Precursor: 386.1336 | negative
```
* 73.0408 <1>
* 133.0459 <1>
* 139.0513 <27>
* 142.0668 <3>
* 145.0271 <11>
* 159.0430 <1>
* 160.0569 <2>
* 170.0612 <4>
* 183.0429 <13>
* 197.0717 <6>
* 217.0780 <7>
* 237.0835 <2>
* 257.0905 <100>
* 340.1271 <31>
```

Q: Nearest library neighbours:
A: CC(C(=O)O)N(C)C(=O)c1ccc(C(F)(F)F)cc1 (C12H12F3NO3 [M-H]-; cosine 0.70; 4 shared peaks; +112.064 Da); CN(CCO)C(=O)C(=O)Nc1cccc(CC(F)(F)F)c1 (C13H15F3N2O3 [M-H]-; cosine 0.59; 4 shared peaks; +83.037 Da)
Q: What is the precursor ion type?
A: [M+HCOO]-
Q: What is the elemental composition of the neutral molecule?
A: C16H18F3N3O2
Q: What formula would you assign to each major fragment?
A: 340.1271 C16H17F3N3O2-, 257.0905 C12H12F3N2O-, 217.0780 C12H10FN2O-, 197.0717 C12H9N2O-, 183.0429 C10H6F3-, 170.0612 C11H8NO-, 145.0271 C7H4F3-, 139.0513 C6H7N2O2-
Q: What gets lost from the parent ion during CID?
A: CH2O2 (formic acid from the adduct) to 340.1271
Q: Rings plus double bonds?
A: 8
Q: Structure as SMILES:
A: O=C(CNC(=O)NC1CC1)NC1CC1c1ccccc1C(F)(F)F
Q: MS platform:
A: Bruker timsTOF Pro 2
Q: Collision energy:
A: 20/40/60 eV combined
Q: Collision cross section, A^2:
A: 190.0
